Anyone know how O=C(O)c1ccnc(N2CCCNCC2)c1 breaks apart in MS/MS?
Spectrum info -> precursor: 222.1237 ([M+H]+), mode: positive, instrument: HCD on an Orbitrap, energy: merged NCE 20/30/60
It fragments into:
179.0817:100[C9H11N2O2+] 222.1241:81[C11H16N3O2+] 151.0504:81[C7H7N2O2+] 165.0660:51[C8H9N2O2+] 58.0651:42[C3H8N+] 66.0337:6[C4H4N+] 133.0398:4[C7H5N2O+]
